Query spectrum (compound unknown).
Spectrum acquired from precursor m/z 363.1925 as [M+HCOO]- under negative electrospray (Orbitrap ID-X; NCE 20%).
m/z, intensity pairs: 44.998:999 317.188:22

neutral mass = 318.1943
precursor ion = C19H27N2O5-
formula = C18H26N2O3
smiles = O=C(Nc1ccc(OCC2CCCO2)cc1)NC1CCCCC1
